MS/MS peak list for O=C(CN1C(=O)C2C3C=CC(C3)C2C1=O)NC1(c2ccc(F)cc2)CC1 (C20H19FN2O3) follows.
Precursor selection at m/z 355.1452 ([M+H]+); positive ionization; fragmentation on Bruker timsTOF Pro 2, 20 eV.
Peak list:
{355.1463, 0.20} [C20H20FN2O3+] {289.0988, 0.37} [C15H14FN2O3+] {204.0665, 0.37} [C11H10NO3+] {176.0711, 1.00} [C10H10NO2+]
{152.0876, 0.77} [C9H11FN+] {135.0613, 0.15} [C9H8F+] {110.0246, 0.10} {79.0556, 0.03}
CCS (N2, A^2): 181.6
